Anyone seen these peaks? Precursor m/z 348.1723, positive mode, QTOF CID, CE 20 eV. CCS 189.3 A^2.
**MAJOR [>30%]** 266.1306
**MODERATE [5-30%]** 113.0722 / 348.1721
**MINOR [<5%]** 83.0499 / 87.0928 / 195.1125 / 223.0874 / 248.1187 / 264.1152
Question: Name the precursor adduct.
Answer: [M+H]+
Question: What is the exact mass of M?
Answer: 347.1645
Question: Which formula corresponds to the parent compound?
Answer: C18H22FN3O3
Question: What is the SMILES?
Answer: Cc1ccc(F)c(NC(=O)C(=O)N2CCN(C(=O)C3CCC3)CC2)c1
